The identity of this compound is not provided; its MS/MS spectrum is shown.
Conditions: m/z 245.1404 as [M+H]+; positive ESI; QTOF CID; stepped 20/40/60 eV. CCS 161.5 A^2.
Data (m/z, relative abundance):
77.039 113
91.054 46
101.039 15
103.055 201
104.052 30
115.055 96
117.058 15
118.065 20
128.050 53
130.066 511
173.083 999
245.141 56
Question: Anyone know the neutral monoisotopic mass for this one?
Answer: 244.1324
Question: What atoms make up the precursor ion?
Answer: C13H17N4O+
Question: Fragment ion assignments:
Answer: 173.083 C9H9N4+, 103.055 C8H7+, 91.054 C7H7+, 77.039 C6H5+
Question: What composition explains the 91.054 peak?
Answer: C7H7+
Question: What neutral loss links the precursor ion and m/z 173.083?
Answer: C4H8O
Question: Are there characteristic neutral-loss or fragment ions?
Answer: 91.054 = benzyl/tropylium, 77.039 = phenyl
Question: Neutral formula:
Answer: C13H16N4O
Question: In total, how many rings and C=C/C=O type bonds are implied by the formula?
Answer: 8
Question: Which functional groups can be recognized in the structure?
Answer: alcohol, benzene ring
Question: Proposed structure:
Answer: CC(C)(O)Cn1nnnc1C=Cc1ccccc1
Question: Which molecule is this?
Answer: 2-methyl-1-[5-(2-phenylethenyl)-1H-1,2,3,4-tetrazol-1-yl]propan-2-ol
